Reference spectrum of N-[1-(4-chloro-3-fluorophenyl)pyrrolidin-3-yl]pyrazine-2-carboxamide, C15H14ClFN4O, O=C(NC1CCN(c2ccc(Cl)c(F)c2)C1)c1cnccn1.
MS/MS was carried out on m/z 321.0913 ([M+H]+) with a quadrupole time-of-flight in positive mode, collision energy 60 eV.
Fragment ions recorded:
5-30%: 135.048 [C8H6FN+]; 148.056 [C9H7FN+]; 156.998; 158.017 [C7H6ClFN+]; 162.072 [C10H9FN+] | 30-100%: 128.990 [C6H3ClF+]; 156.002 [C7H4ClFN+]
Collision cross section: 171.2
